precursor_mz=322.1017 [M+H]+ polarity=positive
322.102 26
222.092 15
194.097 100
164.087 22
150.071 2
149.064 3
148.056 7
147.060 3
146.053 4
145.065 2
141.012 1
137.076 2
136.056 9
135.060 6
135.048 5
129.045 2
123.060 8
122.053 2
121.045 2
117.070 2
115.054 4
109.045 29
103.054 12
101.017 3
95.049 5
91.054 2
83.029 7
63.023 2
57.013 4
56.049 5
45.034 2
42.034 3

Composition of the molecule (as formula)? C15H16FN3O2S. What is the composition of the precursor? C15H17FN3O2S+. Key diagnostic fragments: 109.045 = fluorobenzyl. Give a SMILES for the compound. Fc1cccc(C2CN(CC(=O)Nc3nccs3)CCO2)c1. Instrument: Orbitrap ID-X, MSn scans merged into one pseudo-MS2. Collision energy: stepped or merged NCE 20/30/40/60.
